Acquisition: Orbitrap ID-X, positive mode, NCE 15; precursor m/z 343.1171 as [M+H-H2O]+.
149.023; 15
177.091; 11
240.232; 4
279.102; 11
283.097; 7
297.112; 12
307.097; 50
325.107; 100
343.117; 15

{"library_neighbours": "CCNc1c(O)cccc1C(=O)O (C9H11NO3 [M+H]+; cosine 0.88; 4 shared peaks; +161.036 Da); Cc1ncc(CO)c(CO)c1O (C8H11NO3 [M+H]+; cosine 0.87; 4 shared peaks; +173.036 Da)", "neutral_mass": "360.1209", "formula": "C19H20O7", "fragments": "325.107 C19H17O5+, 307.097 C19H15O4+, 149.023 C8H5O3+", "smiles": "CC1CC(=O)C2C(O)(C1)CC(O)C13OC21C(=O)c1cccc(O)c1C3O"}
